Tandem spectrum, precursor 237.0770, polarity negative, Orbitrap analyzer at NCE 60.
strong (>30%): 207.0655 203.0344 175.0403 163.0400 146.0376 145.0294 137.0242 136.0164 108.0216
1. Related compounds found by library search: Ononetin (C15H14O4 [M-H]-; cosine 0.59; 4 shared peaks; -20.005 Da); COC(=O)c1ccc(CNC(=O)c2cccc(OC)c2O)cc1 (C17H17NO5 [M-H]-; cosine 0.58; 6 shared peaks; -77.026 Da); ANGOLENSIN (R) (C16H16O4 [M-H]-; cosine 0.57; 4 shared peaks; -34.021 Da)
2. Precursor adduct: [M-H]-
3. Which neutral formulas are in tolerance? C12H14O5 (+0.6 ppm), C13H18S2 (-3.0 ppm), C9H15FO6 (-4.2 ppm), C13H10N4O (-5.0 ppm), C6H15N4O4P (+5.0 ppm); 8 CHNOPSFCl formulas within 5 ppm
4. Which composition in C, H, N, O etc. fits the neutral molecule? C12H14O5
5. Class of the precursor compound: Tetralins
6. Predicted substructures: ketone; phenol; alcohol; methoxy; benzene ring
7. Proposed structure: COc1cc2c(c(O)c1CO)C(=O)CCC2O
8. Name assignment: (4R)-4,8-dihydroxy-7-(hydroxymethyl)-6-methoxy-1,2,3,4-tetrahydronaphthalen-1-one
